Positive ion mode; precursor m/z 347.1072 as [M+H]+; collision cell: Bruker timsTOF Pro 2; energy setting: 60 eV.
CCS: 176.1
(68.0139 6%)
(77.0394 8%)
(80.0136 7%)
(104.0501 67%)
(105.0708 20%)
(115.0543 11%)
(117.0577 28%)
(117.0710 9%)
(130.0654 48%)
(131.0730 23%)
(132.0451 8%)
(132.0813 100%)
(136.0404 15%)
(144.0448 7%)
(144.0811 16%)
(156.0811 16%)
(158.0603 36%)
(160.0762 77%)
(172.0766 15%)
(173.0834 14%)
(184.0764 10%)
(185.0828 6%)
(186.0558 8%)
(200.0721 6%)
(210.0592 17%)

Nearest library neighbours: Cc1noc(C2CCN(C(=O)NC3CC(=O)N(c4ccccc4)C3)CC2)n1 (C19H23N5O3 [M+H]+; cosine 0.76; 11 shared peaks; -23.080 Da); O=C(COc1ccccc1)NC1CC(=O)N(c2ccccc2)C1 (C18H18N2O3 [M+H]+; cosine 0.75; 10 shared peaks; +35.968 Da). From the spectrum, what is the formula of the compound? C17H18N2O4S. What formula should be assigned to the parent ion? C17H19N2O4S+. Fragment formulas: 210.0592 C10H12NO2S+, 160.0762 C10H10NO+, 158.0603 C10H8NO+, 144.0811 C10H10N+, 132.0813 C9H10N+, 131.0730 C9H9N+, 130.0654 C9H8N+, 105.0708 C8H9+. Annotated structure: CS(=O)(=O)c1cccc2c1N(C(=O)c1cc(C3CC3)no1)CCC2.
